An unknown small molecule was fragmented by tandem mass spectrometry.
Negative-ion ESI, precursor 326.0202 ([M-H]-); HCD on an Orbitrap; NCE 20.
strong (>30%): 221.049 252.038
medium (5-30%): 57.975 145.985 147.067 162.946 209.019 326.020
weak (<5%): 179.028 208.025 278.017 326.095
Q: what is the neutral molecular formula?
C11H13N5OS3
Resolved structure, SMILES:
CSc1nnc(NC(=O)CSc2nc(C)cc(C)n2)s1
